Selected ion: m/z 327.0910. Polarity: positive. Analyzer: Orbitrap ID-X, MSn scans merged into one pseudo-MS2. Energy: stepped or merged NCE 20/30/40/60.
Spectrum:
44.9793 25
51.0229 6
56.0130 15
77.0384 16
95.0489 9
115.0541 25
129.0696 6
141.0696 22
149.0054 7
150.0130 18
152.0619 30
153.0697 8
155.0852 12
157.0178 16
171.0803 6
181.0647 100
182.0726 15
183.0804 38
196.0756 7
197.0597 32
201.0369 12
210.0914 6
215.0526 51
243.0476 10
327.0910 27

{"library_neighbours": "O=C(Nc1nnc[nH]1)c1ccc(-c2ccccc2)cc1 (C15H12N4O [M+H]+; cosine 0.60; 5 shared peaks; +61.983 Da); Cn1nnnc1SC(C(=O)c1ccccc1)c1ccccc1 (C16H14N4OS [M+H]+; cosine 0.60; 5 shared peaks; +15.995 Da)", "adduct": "[M+H]+", "formula": "C16H14N4O2S", "smiles": "Cn1nnnc1SCC(=O)c1ccc(Oc2ccccc2)cc1"}
